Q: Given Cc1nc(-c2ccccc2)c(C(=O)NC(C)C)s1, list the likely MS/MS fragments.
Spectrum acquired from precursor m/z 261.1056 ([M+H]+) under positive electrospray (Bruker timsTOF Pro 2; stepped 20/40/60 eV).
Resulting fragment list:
89.039/0.158
91.055/0.797
117.058/0.043
133.011/0.463
135.025/0.303
174.038/0.041 [C10H8NS+]
176.053/0.399 [C10H10NS+]
202.033/0.486 [C11H8NOS+]
204.031/0.037
219.059/0.184 [C11H11N2OS+]
261.106/1.000 [C14H17N2OS+]
